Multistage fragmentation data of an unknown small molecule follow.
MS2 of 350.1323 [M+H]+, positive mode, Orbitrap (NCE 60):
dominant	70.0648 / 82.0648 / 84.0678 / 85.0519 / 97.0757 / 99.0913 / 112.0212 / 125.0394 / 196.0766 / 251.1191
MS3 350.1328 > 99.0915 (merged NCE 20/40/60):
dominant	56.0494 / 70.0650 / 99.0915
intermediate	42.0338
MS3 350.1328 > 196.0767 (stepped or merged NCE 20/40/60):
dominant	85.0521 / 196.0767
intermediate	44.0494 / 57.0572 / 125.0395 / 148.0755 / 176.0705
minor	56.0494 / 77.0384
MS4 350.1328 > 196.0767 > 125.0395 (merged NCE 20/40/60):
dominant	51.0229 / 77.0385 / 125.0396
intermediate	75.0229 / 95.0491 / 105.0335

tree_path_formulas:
C17H21FN3O2S+ -(C12H10FNO2S)-> C5H11N2+
C17H21FN3O2S+ -(C7H10N2S)-> C10H11FNO2+ -(C3H5NO)-> C7H6FO+
Q: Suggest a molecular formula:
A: C17H20FN3O2S
Q: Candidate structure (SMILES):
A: Cc1csc(CN2CCN(C(=O)COc3ccccc3F)CC2)n1
